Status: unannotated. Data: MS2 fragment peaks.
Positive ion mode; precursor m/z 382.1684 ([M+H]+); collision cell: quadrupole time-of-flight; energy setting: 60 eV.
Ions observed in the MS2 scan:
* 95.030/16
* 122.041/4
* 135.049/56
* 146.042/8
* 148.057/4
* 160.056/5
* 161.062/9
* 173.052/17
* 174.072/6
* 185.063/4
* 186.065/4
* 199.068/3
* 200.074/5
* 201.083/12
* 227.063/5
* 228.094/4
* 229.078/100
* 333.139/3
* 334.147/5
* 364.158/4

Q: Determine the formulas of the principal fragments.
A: 229.078 C13H10FN2O+, 173.052 C10H6FN2+, 95.030 C6H4F+
Q: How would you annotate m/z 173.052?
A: C10H6FN2+
Q: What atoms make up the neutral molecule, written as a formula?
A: C20H20FN5O2
Q: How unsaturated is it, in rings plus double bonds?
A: 13
Q: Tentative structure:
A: O=C(Nc1cc(C2CCCO2)n[nH]1)c1nn(-c2cccc(F)c2)c2c1CCC2
